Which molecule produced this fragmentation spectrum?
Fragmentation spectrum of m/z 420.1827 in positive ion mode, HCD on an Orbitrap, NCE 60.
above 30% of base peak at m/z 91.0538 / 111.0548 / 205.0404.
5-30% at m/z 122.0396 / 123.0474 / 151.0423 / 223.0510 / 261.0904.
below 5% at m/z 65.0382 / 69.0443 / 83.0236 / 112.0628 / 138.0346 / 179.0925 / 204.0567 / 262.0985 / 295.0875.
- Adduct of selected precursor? [M+H]+
- What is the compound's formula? C23H22FN5O2
- Elucidated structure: O=C(NCCCn1ccnc1)c1nn(-c2ccc(F)cc2)cc1OCc1ccccc1
